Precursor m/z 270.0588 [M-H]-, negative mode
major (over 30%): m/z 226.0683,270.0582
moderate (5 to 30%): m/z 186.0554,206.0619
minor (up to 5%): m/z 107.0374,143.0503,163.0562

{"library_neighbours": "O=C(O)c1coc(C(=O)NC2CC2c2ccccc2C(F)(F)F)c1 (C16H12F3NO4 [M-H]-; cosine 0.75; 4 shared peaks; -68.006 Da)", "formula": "C12H11F2NO4", "smiles": "O=C(O)c1cc(NC(=O)C2CC(F)(F)C2)ccc1O", "name": "5-(3,3-difluorocyclobutaneamido)-2-hydroxybenzoic acid", "instrument": "Bruker timsTOF Pro 2", "collision_energy": "20 eV", "ccs": "156.1"}
